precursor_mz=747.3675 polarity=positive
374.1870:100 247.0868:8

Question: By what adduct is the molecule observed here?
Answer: [2M+H]+
Question: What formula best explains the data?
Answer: C23H23N3O2
Question: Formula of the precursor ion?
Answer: C46H47N6O4+
Question: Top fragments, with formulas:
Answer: 374.1870 C23H24N3O2+, 247.0868 C16H11N2O+
Question: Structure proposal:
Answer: c1cnn(-c2cccc(C(=O)N3CCOC4(CCC4)C3)c2)c1-c1ccccc1
Question: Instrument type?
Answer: Bruker timsTOF Pro 2
Question: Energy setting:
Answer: 40 eV
Question: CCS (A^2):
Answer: 267.5
